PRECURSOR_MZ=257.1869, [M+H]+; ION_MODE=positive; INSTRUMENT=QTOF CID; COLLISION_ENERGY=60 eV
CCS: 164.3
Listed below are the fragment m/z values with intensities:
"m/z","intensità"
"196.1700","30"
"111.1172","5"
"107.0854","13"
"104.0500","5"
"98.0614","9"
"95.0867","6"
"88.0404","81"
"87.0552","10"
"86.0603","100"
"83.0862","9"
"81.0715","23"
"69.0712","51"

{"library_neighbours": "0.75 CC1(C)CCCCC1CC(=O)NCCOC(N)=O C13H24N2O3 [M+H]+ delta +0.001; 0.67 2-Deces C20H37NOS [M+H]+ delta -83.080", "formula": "C13H24N2O3", "precursor_ion": "C13H25N2O3+", "fragments": "88.0404 C3H6NO2+, 86.0603 C4H8NO+, 69.0712 C5H9+", "smiles": "CC1(C)CCC(CC(=O)NCCOC(N)=O)CC1"}
